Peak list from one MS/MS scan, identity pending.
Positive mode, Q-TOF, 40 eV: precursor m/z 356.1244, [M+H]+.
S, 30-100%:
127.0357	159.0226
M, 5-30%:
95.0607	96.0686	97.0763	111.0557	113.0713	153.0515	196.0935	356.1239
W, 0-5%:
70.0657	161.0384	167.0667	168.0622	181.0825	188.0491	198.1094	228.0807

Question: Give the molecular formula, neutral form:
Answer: C16H19F2N3O2S
Question: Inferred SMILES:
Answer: Cc1c(S(=O)(=O)N2CCCC2Cc2cc(F)ccc2F)cnn1C
